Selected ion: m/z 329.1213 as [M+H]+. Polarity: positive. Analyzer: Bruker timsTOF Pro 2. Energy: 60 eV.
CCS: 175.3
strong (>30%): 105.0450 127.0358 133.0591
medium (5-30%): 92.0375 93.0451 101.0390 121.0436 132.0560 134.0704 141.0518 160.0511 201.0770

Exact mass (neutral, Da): 328.1136. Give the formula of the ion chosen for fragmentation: C17H15F2N4O+. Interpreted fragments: 134.0704 C7H8N3+, 132.0560 C7H6N3+, 127.0358 C7H5F2+, 121.0436 C8H6F+, 101.0390 C8H5+. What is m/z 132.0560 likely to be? C7H6N3+. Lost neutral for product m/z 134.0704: C10H7F2NO. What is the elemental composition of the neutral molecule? C17H14F2N4O. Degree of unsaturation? 12. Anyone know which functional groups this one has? amide, benzene ring, pyridine, aryl fluoride. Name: N-[(1R,2S)-2-(2,6-difluorophenyl)cyclopropyl]-3-methyl-[1,2,4]triazolo[4,3-a]pyridine-6-carboxamide. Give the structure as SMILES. n12cc(C(=O)NC3CC3c3c(F)cccc3F)ccc1nnc2C.
